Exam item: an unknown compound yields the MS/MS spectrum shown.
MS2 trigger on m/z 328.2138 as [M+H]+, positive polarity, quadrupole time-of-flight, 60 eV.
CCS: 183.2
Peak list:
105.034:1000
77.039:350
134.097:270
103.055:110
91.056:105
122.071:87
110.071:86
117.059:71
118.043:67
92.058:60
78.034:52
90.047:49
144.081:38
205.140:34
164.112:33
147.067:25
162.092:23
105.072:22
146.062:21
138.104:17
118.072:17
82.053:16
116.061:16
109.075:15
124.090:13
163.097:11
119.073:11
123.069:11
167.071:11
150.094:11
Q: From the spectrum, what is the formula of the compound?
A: C18H25N5O
Q: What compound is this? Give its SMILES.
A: CN(C)Cc1ccc(C(=O)N2CCN(c3nccn3C)CC2)cc1
